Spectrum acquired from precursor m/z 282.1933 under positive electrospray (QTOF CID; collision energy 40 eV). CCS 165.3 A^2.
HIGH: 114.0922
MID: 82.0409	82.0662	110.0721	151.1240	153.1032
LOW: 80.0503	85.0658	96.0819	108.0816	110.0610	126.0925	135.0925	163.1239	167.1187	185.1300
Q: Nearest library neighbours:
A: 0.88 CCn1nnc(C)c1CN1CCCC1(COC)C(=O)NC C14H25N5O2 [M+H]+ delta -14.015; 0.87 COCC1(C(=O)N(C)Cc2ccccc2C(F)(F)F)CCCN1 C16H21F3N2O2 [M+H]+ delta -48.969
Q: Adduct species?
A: [M+H]+
Q: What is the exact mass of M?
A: 281.1852
Q: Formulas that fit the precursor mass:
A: C10H24FN5O3 (-1.0 ppm), C13H23N5O2 (+3.0 ppm), C12H28ClN3O2 (-3.5 ppm), C8H21F2N9 (-9.9 ppm); 8 CHNOPSFCl formulas within 10 ppm
Q: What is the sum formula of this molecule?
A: C13H23N5O2
Q: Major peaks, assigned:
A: 114.0922 C6H12NO+, 110.0721 C5H8N3+, 82.0662 C5H8N+
Q: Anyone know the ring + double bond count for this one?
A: 5
Q: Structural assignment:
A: CCn1nncc1CN1CCCC1(COC)C(=O)NC
